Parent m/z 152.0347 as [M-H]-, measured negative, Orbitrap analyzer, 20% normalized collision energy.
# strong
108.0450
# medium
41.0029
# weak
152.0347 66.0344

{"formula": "C7H7NO3", "precursor_ion": "C7H6NO3-", "neutral_losses": "CO2 (carbon dioxide) to 108.0450", "smiles": "Cc1cc(=O)[nH]cc1C(=O)O", "name": "4-methyl-6-oxo-1,6-dihydropyridine-3-carboxylic acid"}
